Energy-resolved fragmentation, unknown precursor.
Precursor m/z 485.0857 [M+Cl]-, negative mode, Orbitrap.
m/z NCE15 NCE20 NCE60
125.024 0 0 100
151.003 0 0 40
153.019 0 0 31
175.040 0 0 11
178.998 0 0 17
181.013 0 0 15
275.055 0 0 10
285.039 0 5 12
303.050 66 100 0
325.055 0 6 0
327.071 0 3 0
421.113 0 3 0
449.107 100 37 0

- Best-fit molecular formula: C21H22O11
- State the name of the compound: Taxifolin 7-O-rhamnoside
- Can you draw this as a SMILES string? CC1OC(Oc2cc(O)c3c(c2)OC(c2ccc(O)c(O)c2)C(O)C3=O)C(O)C(O)C1O
